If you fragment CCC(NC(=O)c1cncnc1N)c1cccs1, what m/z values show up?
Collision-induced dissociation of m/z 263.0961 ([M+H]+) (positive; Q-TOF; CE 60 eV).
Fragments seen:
m_z=68.0139, height=5 | m_z=79.0551, height=3 | m_z=81.0706, height=3 | m_z=85.0111, height=2, ann=C4H5S+ | m_z=91.0549, height=6 | m_z=95.0248, height=6 |
m_z=97.0113, height=100, ann=C5H5S+ | m_z=110.0190, height=4, ann=C6H6S+ | m_z=122.0357, height=4, ann=C5H4N3O+ | m_z=125.0425, height=3, ann=C7H9S+
